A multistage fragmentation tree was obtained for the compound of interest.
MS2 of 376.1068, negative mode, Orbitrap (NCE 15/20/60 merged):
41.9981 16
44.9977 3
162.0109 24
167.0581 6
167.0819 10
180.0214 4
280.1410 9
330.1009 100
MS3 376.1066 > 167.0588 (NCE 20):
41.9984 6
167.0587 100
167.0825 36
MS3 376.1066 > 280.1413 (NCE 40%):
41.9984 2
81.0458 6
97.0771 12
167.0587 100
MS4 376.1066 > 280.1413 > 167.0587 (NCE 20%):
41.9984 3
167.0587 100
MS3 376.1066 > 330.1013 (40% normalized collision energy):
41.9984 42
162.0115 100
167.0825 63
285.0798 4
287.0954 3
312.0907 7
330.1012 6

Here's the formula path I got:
C18H19ClN3O4- -(CH2O2)-> C17H17ClN3O2-
Adduct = [M+HCOO]-
Formula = C17H18ClN3O2
Smiles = NC(=O)C1(NC(=O)c2ccc(Cl)c3ncccc23)CCCCC1
